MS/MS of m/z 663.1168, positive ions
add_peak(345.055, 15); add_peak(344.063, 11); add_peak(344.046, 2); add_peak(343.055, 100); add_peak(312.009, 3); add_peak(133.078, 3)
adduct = [2M+Na]+
formula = C15H16N2O2S2
groups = amide; thiophene
smiles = CNC(=O)c1c(NC(=O)c2cccs2)sc2c1CCCC2
name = N-methyl-2-(thiophene-2-amido)-4,5,6,7-tetrahydro-1-benzothiophene-3-carboxamide
instrument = Bruker timsTOF Pro 2
collision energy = 60 eV
